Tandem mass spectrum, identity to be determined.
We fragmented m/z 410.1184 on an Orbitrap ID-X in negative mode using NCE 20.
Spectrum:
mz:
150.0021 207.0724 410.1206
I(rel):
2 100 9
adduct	[M-H]-
formula	C21H21N3O4S
smiles	CCCCC(=O)Nc1ccc(SCc2nnc(-c3ccc4c(c3)OCO4)o2)cc1
name	N-[4-({[5-(2H-1,3-BENZODIOXOL-5-YL)-1,3,4-OXADIAZOL-2-YL]METHYL}SULFANYL)PHENYL]PENTANAMIDE
